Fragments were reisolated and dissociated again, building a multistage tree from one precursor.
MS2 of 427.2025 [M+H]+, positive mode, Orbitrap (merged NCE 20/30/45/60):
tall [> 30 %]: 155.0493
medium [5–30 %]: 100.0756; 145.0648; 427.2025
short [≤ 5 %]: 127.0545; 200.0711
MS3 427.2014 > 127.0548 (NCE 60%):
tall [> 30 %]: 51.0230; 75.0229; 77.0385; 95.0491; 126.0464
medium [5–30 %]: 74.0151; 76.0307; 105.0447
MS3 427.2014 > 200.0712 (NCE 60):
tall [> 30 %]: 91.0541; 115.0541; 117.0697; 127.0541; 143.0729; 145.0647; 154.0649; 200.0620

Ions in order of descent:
C27H27N2O3+ -(C17H20N2O3)-> C10H7+
C27H27N2O3+ -(C15H17NO)-> C12H10NO2+
Formula	C27H26N2O3
Class	Naphthoylindoles
Smiles	Cc1c(C(=O)c2cccc3ccccc23)c2cccc3c2n1C(CN1CCOCC1)CO3
